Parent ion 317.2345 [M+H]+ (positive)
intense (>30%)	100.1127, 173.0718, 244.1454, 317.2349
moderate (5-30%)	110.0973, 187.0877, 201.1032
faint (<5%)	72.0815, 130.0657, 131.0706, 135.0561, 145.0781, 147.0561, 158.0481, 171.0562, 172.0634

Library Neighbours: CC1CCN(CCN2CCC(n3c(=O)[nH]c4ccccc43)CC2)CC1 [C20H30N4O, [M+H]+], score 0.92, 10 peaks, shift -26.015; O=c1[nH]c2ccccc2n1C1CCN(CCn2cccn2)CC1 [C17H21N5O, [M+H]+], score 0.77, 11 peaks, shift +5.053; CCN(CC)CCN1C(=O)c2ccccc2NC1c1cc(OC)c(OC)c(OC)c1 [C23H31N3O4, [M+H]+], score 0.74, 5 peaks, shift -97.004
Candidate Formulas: C18H28N4O (+2.9 ppm), C8H26F2N10O (+4.1 ppm), C13H28F4N4 (+7.0 ppm); 10 CHNOPSFCl formulas within 10 ppm
Formula: C18H28N4O
Rdbe: 7
Smiles: CCN(CC)CCN1CCC(n2c(=O)[nH]c3ccccc32)CC1
Instrument: Bruker timsTOF Pro 2
Collision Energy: 20/40/60 eV combined
Ccs: 173.6
